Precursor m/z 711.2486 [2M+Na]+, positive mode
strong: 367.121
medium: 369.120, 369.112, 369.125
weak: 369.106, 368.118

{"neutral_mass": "344.1292", "formula": "C19H21ClN2O2", "instrument": "Bruker timsTOF Pro 2", "collision_energy": "20 eV", "ccs": "241.6"}
